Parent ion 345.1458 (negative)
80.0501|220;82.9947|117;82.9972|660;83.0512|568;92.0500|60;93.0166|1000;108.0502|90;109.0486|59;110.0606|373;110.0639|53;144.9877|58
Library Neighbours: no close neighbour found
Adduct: [M-H]-
Candidate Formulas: C16H24F2N2O2S (+1.2 ppm), C14H26F3O4P (+2.9 ppm), C14H23F5N2S (+8.3 ppm); 68 CHNOPSFCl formulas within 10 ppm
Formula: C16H24F2N2O2S
Groups: urea; morpholine; thiophene
Name: 2-(difluoromethyl)-2-methyl-N-[3-methyl-1-(thiophen-2-yl)butyl]morpholine-4-carboxamide
Smiles: CC(C)CC(NC(=O)N1CCOC(C)(C(F)F)C1)c1cccs1
Instrument: Bruker timsTOF Pro 2
Collision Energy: 60 eV
Ccs: 180.6
